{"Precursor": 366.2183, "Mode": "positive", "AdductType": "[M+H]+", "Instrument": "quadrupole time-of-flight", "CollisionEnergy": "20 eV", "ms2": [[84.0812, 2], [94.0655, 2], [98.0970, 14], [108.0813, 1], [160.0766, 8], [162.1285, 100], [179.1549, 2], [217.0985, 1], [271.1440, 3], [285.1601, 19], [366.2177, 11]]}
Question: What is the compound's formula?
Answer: C22H27N3O2
Question: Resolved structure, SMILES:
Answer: COc1ccc2[nH]cc(CC(=O)N3CCCCCC3c3cccn3C)c2c1
